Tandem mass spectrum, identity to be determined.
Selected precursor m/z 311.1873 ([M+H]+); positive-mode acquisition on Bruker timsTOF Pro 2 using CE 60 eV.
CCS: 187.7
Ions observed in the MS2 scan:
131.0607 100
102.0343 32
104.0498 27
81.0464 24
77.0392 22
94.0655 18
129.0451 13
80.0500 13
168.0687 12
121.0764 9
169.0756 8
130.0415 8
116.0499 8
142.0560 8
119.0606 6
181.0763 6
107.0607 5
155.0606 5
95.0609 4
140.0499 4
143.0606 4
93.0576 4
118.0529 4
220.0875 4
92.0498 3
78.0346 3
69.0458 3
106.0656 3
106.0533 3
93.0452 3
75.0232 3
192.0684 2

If [M+H]+ is correct, the neutral compound is 311.1873 - 1.0073 = 310.1800 Da.
Of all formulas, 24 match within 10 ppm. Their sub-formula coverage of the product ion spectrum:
C15H23FN4O2 -1.5 ppm, 80%
C18H22N4O +2.1 ppm, 87%
C16H27N2O2P -3.2 ppm, 81%
C11H19FN10 +7.1 ppm, 83%
C15H26N4OS -8.7 ppm, 76%
The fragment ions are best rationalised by C18H22N4O (delta +2.1 ppm, RDBE 10).
Given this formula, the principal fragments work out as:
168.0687 C11H8N2+, loss of C7H15N2O
131.0607 C8H7N2+, loss of C10H16N2O
129.0451 C8H5N2+, loss of C10H18N2O
104.0498 C7H6N+, loss of C11H17N3O
102.0343 C7H4N+, loss of C11H19N3O
94.0655 C6H8N+, loss of C12H15N3O
81.0464 C4H5N2+, loss of C14H18N2O
80.0500 C5H6N+, loss of C13H17N3O
77.0392 C6H5+, loss of C12H18N4O; phenyl
Fragmentation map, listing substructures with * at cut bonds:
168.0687 *C1CN(c2ccc(C#N)cc2)CC1*
104.0498 *c1ccc(C#N)cc1
102.0343 *c1ccc(C#N)cc1
77.0392 *c1ccc(*)cc1
ID: C1(c2cnn(C(C)C)c2)CN(c2ccc(C#N)cc2)CC1CO  FORMULA: C18H22N4O
